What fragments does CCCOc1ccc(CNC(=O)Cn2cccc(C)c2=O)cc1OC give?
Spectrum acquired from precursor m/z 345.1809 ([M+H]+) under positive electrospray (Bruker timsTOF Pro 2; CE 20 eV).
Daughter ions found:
# abundant [over 30%]
150.0556 [C8H8NO2+] / 137.0607 [C8H9O2+] / 179.1073 [C11H15O2+]
# less abundant [5 to 30%]
122.0611 [C7H8NO+]
